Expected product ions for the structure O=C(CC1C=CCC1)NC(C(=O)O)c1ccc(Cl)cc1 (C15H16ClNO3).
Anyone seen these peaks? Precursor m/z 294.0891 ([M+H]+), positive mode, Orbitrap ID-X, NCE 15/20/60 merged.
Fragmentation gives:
peak_mz  int  Annotation
67.0540  100  C5H7+
79.0539  6  C6H7+
81.0697  13  C6H9+
95.0488  11  C6H7O+
113.0149  22  C6H6Cl+
140.0261  17  C7H7ClN+
141.0098  24  C7H6ClO+
169.0051  53  C8H6ClO2+
186.0317  85  C8H9ClNO2+
294.0894  26  C15H17ClNO3+
